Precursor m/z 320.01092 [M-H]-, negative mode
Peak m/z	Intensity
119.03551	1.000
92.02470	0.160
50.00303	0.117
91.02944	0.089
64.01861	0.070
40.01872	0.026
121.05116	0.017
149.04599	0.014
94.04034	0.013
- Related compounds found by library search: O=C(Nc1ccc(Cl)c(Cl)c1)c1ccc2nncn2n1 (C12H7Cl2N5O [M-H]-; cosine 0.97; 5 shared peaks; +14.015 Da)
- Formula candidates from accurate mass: C8H14ClF2N3O2S2 (-0.6 ppm), C13H9Cl2N5O (-0.7 ppm), C12H8F4NO3P (+1.3 ppm), C10H12ClN3O5S (-1.3 ppm), C9H10ClFN5O3P (-3.7 ppm); 45 CHNOPSFCl formulas within 5 ppm
- State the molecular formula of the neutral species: C13H9Cl2N5O
- Give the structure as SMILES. O=C(NCc1ccc(Cl)cc1Cl)c1ccc2nncn2n1
- MS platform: Orbitrap ID-X
- Which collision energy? NCE 60%
